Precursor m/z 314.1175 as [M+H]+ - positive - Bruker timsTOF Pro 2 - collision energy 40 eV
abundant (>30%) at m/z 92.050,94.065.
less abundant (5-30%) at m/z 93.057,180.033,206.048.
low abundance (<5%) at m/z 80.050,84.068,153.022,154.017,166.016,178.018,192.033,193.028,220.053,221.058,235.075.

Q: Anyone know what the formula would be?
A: C16H16ClN5
Q: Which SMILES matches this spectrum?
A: N#Cc1cnc(N2CCN(Cc3cccnc3)CC2)c(Cl)c1
